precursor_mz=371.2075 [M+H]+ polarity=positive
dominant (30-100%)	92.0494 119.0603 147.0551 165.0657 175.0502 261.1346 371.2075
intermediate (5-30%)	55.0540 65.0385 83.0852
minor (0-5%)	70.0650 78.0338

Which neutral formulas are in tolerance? C20H26N4O3 (-0.7 ppm), C13H32ClN6O2P (-2.9 ppm), C19H30O7 (+2.9 ppm), C15H29F3N4OS (-3.2 ppm), C14H32Cl2N6O (-3.4 ppm); 26 CHNOPSFCl formulas within 5 ppm. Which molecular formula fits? C20H26N4O3. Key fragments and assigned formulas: 261.1346 C13H17N4O2+, 175.0502 C9H7N2O2+, 165.0657 C8H9N2O2+, 147.0551 C8H7N2O+, 119.0603 C7H7N2+, 92.0494 C6H6N+, 83.0852 C6H11+, 65.0385 C5H5+. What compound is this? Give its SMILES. C(=O)(NC1CCN(C(=O)C2CCCCC2)C1)c1ccc2[nH]c(=O)n(C)c2c1. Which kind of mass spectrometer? Orbitrap ID-X, MSn scans merged into one pseudo-MS2. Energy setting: merged NCE 15/20/30/40/60.
